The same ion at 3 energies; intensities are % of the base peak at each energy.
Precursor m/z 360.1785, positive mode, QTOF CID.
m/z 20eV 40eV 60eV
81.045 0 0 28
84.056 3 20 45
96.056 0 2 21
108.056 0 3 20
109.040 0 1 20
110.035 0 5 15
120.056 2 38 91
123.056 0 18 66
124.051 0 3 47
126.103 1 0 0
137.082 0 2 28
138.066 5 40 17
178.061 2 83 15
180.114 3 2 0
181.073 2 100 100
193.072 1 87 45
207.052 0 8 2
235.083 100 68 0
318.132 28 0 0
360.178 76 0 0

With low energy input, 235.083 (C10H11N4O3+) is the prominent product ion; with high energy input, 181.073 (C7H9N4O2+) is.
What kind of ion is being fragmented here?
[M+H]+
Assign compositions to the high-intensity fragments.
318.132 C13H16N7O3+, 235.083 C10H11N4O3+, 193.072 C8H9N4O2+, 181.073 C7H9N4O2+, 178.061 C8H8N3O2+, 138.066 C6H8N3O+, 137.082 C6H9N4+, 124.051 C5H6N3O+
Proposed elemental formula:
C16H21N7O3
What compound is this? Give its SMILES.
CC(C)n1nccc1NC(=O)CCn1cnc2c1c(=O)n(C)c(=O)n2C
